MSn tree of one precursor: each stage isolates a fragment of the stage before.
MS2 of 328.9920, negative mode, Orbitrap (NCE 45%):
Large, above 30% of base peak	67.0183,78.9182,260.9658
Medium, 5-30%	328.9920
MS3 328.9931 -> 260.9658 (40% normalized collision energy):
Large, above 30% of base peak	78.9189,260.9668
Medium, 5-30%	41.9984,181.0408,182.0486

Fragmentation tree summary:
C15H10BrN2O2- -(C4H4O)-> C11H6BrN2O-
Adduct: [M-H]-
Assigned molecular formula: C15H11BrN2O2
Output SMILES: Cc1cc(NC(=O)c2ccco2)c2cc(Br)ccc2n1
